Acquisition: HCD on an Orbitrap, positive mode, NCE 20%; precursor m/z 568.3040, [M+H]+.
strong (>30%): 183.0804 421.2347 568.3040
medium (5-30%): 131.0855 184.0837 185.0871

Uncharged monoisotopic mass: 567.2958
Give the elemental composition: C32H37N7O3
Give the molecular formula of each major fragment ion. 421.2347 C23H29N6O2+, 131.0855 C10H11+
Which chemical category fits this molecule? Piperazines
Report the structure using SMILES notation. COc1ccc(N(C(=O)Nc2c(C)cccc2C)c2cc(Nc3ccc(N4CCN(C)CC4)cc3)ncn2)c(OC)c1
Which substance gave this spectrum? HG-9-91-01
